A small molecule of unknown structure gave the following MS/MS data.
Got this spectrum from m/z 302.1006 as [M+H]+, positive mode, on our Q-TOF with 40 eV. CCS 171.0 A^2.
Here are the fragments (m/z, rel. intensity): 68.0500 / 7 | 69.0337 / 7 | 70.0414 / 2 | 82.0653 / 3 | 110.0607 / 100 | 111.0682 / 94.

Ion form [M+H]+; neutral M computed as 302.1006 - 1.0073 = 301.0933.
Accurate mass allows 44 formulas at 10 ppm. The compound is C14H14F3NO3 (+2.5 ppm, 7 rings plus double bonds).
Subformula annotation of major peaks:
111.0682 C6H9NO+, loss of C8H6F3O2
82.0653 C5H8N+, loss of C9H7F3O3
68.0500 C4H6N+, loss of C10H9F3O3
Fragment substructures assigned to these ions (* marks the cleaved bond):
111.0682 *Cc1nc(C)c(C)o1
Result: 4,5-dimethyl-2-{[4-(2,2,2-trifluoroethoxy)phenoxy]methyl}-1,3-oxazole | C14H14F3NO3 | Cc1nc(COc2ccc(OCC(F)(F)F)cc2)oc1C
